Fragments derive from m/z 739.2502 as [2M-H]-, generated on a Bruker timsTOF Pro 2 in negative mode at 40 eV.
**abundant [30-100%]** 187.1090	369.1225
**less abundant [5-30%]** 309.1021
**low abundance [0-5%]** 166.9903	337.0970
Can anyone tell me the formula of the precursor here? C34H45Cl2N4O10-. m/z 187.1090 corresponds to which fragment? C8H15N2O3-. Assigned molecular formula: C17H23ClN2O5. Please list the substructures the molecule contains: carboxylic acid, amide, methoxy, tertiary amine, benzene ring, morpholine, aryl chloride. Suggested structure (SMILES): COc1ccc(Cl)cc1CC(=O)N1CCOC(CN(C)CC(=O)O)C1.
